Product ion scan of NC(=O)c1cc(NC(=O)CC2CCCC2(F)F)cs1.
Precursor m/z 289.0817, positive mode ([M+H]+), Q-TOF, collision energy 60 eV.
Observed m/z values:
strong (>30%): 85.0456 [C5H6F+] 100.0219 [C4H6NS+] 79.0552 77.0394 67.0427 [C4H5N+]
medium (5-30%): 99.0612 [C6H8F+] 126.0008 [C5H4NOS+] 98.0063 [C4H4NS+] 70.9961 141.0117 [C5H5N2OS+]
weak (<5%): 65.0400 110.0066 81.0704 [C6H9+] 95.9913 143.0289
CCS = 168.6
